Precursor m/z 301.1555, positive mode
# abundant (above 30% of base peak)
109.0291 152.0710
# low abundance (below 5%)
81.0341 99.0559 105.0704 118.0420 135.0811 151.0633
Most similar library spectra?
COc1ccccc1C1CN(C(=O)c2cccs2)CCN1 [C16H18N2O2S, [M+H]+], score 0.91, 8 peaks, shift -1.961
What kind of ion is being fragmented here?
[M+H]+
Proposed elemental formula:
C17H20N2O3
Substructure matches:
amide, methoxy, secondary amine, benzene ring, piperazine, furan
Predicted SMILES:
COc1ccccc1C1CN(C(=O)c2occc2C)CCN1
Q: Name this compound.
3-(2-methoxyphenyl)-1-(3-methylfuran-2-carbonyl)piperazine
MS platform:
Bruker timsTOF Pro 2
CE:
40 eV
Collision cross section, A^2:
174.2
